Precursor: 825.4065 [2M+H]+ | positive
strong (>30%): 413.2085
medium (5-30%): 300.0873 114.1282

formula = C23H28N2O5
precursor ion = C46H57N4O10+
fragments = 413.2085 C23H29N2O5+, 300.0873 C16H14NO5+, 114.1282 C7H16N+
groups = amide; phenol; methoxy; benzene ring; piperidine
smiles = CCC1CCCN(C(=O)c2cc(NC(=O)c3cc(OC)cc(OC)c3)ccc2O)C1
instrument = Bruker timsTOF Pro 2
collision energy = 20/40/60 eV combined
ccs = 295.2
